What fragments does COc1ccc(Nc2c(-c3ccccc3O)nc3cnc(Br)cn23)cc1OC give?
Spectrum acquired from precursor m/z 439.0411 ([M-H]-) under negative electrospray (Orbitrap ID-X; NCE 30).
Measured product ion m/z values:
strong (>30%): 424.0178 [C19H13BrN4O3-] 408.9940 [C18H10BrN4O3-] 439.0407 [C20H16BrN4O3-]
medium (5-30%): 78.9183 [Br-]
